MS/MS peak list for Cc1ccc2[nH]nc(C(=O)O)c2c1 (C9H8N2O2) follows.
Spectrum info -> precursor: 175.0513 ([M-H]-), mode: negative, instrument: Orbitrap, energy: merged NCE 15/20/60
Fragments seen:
(41.0141, 8%),
(111.0248, 5%),
(130.0531, 9%),
(131.0609, 100%),
(175.0510, 8%)
